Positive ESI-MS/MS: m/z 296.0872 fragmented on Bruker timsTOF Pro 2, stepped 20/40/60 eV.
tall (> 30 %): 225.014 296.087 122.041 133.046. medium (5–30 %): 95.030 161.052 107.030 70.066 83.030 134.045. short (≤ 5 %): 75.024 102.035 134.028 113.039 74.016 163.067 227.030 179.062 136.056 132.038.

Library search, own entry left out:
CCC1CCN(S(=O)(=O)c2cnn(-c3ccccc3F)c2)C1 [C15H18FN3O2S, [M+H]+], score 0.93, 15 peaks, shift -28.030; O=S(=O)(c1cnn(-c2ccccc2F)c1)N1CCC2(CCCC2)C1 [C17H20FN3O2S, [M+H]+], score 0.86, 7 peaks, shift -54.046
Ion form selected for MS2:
[M+H]+
Determine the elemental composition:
C13H14FN3O2S
Identify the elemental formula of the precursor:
C13H15FN3O2S+
2D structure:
O=S(=O)(c1cnn(-c2ccccc2F)c1)N1CCCC1
Identity:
1-(2-fluorophenyl)-4-(pyrrolidine-1-sulfonyl)-1H-pyrazole
